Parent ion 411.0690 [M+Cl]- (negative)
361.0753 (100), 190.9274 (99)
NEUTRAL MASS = 376.0990
CANDIDATE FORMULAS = C20H22ClO3P (+0.2 ppm), C13H26Cl2N2O4S (+1.5 ppm), C19H18ClFN2O3 (+1.6 ppm), C17H17FN4O3S (-2.5 ppm); 73 CHNOPSFCl formulas within 5 ppm
FORMULA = C19H18ClFN2O3
FRAGMENTS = 361.0753 C18H15ClFN2O3-
GROUPS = amide; lactam; methoxy; benzene ring; aryl fluoride; aryl chloride
SMILES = COc1ccc(Cl)cc1C(=O)NCC1CC(=O)N(c2ccc(F)cc2)C1
INSTRUMENT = Orbitrap ID-X
COLLISION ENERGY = NCE 20
